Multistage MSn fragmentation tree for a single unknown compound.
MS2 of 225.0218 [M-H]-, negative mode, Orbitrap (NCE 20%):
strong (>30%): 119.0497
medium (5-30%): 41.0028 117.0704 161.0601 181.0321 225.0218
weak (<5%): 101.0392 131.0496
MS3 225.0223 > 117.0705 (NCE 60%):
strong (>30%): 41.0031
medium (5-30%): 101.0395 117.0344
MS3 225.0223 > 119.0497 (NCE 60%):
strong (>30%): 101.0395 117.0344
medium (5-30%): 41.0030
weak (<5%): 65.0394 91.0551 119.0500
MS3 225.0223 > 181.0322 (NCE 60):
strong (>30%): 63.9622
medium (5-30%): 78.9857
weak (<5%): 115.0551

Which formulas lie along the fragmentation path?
C10H9O4S- -(CO4S)-> C9H9-
C10H9O4S- -(C2H2O3S)-> C8H7O-
C10H9O4S- -(CO2)-> C9H9O2S-
Which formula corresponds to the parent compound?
C10H10O4S
What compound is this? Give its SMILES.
O=C(O)CC1CS(=O)(=O)c2ccccc21
